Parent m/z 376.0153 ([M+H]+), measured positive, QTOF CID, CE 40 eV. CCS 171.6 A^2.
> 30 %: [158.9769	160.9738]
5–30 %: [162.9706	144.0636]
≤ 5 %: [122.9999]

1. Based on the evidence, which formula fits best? C13H14Cl2F3NO2S
2. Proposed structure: O=C(CSCc1ccc(Cl)cc1Cl)NCCC(O)C(F)(F)F
